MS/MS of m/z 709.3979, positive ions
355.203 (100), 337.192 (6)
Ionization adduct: [2M+H]+
Best-fit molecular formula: C21H26N2O3
Identify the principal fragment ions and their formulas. 355.203 C21H27N2O3+; 337.192 C21H25N2O2+
SMILES: CCN(CC(C)(C)O)C(=O)c1ccc(C)c(NC(=O)c2ccccc2)c1
Instrument: Bruker timsTOF Pro 2
Which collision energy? 20 eV
CCS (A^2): 265.4
